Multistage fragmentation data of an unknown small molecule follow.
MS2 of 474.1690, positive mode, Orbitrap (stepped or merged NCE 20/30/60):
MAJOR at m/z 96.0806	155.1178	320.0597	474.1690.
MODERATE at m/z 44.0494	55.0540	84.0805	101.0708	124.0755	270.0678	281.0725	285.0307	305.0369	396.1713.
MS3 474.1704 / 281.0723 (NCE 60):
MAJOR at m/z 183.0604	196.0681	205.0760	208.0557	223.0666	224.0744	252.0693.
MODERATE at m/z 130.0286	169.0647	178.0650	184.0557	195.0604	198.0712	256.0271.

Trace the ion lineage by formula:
C23H26ClFN5O3+, minus C7H16ClN3O gives C16H10FN2O2+
Determine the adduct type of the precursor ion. [M+H]+
What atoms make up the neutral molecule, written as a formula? C23H25ClFN5O3
What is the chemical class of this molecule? Organic acids and derivatives > Carboxylic acids and derivatives > Amino acids, peptides, and analogues
Structure, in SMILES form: CNC(=O)CN1CCC(Oc2cc3c(Nc4cccc(Cl)c4F)ncnc3cc2OC)CC1
Compound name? Sapitinib
